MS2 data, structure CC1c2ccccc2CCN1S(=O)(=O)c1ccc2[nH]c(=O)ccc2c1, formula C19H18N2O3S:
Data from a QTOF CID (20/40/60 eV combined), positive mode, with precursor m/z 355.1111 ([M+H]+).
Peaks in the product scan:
mz:355.1117 int:1.000
mz:237.0327 int:0.072
mz:210.0223 int:0.056
mz:162.0557 int:0.207
mz:161.0475 int:0.034
mz:146.0973 int:0.534
mz:145.0530 int:0.809
mz:144.0450 int:0.074
mz:133.0531 int:0.030
mz:132.0815 int:0.079
mz:131.0734 int:0.028
mz:129.0705 int:0.078
mz:128.0499 int:0.199
mz:127.0424 int:0.219
mz:117.0574 int:0.027
mz:116.0505 int:0.045
